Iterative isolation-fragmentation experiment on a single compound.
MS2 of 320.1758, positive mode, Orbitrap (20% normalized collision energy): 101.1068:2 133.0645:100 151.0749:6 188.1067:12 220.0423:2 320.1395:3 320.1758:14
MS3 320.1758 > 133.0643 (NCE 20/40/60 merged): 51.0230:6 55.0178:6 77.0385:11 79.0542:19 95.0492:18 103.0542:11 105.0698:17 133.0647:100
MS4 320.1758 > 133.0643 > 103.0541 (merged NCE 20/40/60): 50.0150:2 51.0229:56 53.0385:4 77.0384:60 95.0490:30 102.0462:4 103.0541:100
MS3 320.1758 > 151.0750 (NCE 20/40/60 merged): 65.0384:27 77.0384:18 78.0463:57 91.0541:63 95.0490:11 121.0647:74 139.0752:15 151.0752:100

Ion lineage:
C20H22N3O+ -(C11H13N3)-> C9H9O+ -(CH2O)-> C8H7+
ADDUCT: [M+H]+
FORMULA: C20H21N3O
SMILES: n1c(C)n(C2CN(Cc3ccc4c(c3)CCO4)C2)c2ccccc12
